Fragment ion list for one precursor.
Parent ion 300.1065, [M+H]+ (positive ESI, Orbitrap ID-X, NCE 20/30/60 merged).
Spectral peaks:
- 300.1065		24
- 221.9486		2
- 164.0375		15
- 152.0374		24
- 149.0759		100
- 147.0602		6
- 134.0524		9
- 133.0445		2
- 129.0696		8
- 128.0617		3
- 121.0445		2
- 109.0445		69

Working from [M+H]+: M = 300.1065 - 1.0073 = 299.0992 Da.
formula_candidates=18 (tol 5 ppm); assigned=C14H18FNO3S; error=+0.3 ppm; rdbe=6
Proposed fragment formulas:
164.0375 C5H10NO3S+, loss of C9H9F
152.0374 C4H10NO3S+, loss of C10H9F
149.0759 C10H10F+, loss of C4H9NO3S
147.0602 C10H8F+, loss of C4H11NO3S
134.0524 C9H7F+, loss of C5H12NO3S
129.0696 C10H9+, loss of C4H10FNO3S
109.0445 C7H6F+, loss of C7H13NO3S; fluorobenzyl
Here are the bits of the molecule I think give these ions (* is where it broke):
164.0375 *CN(*)C(=O)CS(=O)(=O)CC
152.0374 *N(*)C(=O)CS(=O)(=O)CC
149.0759 *CCCC(*)c1cccc(F)c1
147.0602 *CCCC(*)c1cccc(F)c1
The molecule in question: 2-(ethanesulfonyl)-1-[2-(3-fluorophenyl)pyrrolidin-1-yl]ethan-1-one (C14H18FNO3S), SMILES CCS(=O)(=O)CC(=O)N1CCCC1c1cccc(F)c1.
